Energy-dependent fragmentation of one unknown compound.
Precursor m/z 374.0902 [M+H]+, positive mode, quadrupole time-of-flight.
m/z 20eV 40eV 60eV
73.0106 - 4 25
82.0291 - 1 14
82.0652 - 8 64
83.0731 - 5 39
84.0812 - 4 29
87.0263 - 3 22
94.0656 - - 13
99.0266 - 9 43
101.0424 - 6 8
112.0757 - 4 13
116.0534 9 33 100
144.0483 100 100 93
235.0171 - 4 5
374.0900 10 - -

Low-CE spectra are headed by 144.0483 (C6H10NOS+); high-CE spectra are headed by 116.0534 (C5H10NS+).
- Base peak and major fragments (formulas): 144.0483 C6H10NOS+; 116.0534 C5H10NS+; 112.0757 C6H10NO+; 99.0266 C5H7S+; 94.0656 C6H8N+; 87.0263 C4H7S+; 84.0812 C5H10N+; 83.0731 C5H9N+
- Elemental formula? C14H14F3N5O2S
- Compound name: 3-({1-[4-(trifluoromethoxy)phenyl]-1H-1,2,3,4-tetrazol-5-yl}sulfanyl)azepan-2-one
- Resolved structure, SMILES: O=C1NCCCCC1Sc1nnnn1-c1ccc(OC(F)(F)F)cc1
